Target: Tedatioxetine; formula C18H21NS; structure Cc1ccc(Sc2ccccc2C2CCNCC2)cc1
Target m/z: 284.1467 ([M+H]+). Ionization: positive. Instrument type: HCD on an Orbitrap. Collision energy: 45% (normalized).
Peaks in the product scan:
| 质荷比 | 相对强度 | 归属 |
| --- | --- | --- |
| 56.049 | 26 | C3H6N+ |
| 84.081 | 39 | C5H10N+ |
| 91.054 | 41 | C7H7+ |
| 105.070 | 12 | C8H9+ |
| 115.054 | 44 | C9H7+ |
| 116.062 | 100 | C9H8+ |
| 123.026 | 56 | C7H7S+ |
| 129.070 | 38 | C10H9+ |
| 143.086 | 16 | C11H11+ |
| 144.093 | 28 | C11H12+ |
| 147.026 | 71 | C9H7S+ |
| 163.058 | 11 | C10H11S+ |
| 211.058 | 23 | C14H11S+ |
| 225.074 | 11 | C15H13S+ |
| 239.090 | 30 | C16H15S+ |
| 267.121 | 27 | C18H19S+ |
